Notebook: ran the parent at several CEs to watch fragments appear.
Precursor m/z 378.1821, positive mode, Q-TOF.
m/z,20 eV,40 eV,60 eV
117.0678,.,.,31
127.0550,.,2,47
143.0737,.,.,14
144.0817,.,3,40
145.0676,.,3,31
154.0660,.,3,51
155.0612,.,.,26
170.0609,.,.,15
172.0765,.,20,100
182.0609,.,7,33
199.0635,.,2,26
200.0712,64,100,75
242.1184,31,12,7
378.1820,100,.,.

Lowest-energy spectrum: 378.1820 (C22H24N3O3+) on top. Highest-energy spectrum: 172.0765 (C11H10NO+) on top.
Precursor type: [M+H]+
Fragmentation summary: 242.1184 C15H16NO2+, 200.0712 C12H10NO2+, 199.0635 C12H9NO2+, 182.0609 C12H8NO+, 172.0765 C11H10NO+, 170.0609 C11H8NO+, 154.0660 C11H8N+, 144.0817 C10H10N+
Which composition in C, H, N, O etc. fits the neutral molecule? C22H23N3O3
Putative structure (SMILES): CCCOc1ccc(Oc2ncccc2CNC(=O)Nc2ccccc2)cc1
